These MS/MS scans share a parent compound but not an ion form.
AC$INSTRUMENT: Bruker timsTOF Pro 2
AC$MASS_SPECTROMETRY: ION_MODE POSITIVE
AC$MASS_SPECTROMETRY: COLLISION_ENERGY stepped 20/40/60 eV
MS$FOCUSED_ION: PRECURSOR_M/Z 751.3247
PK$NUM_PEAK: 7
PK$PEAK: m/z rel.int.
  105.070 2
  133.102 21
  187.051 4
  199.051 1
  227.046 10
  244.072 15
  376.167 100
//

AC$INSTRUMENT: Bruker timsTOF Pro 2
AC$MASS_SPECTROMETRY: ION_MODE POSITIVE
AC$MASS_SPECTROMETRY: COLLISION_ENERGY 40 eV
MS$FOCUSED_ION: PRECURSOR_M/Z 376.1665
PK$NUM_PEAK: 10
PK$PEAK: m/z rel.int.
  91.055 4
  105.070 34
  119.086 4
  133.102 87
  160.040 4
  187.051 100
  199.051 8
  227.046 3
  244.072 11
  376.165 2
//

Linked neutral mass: 375.1587 from 751.3247 as [2M+H]+, 375.1592 from 376.1665 as [M+H]+
FORMULA	C22H21N3O3
FRAGMENTS	from the [M+H]+ precursor, 244.072 C12H10N3O3+, 199.051 C11H7N2O2+, 187.051 C10H7N2O2+, 133.102 C10H13+, 105.070 C8H9+
SMILES	CCc1ccc(C(C)NC(=O)Cn2cnc3c(oc4ccccc43)c2=O)cc1
